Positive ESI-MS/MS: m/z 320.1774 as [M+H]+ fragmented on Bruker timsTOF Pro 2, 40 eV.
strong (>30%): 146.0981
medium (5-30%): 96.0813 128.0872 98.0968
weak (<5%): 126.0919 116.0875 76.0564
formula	C17H22FN3O2
groups	alcohol, tertiary amine, benzene ring, piperidine
smiles	Cc1ccccc1Cc1noc(CN2CCCC(F)(CO)C2)n1
name	[3-fluoro-1-({3-[(2-methylphenyl)methyl]-1,2,4-oxadiazol-5-yl}methyl)piperidin-3-yl]methanol
